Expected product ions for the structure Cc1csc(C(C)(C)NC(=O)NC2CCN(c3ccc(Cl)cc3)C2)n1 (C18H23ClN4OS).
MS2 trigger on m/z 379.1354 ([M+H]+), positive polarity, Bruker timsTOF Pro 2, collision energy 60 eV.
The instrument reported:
73.0108(10) 100.0216(7) 110.9999(2) 112.0217(5) 138.0109(6) 140.0531(100) 180.0579(9)
CCS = 192.7
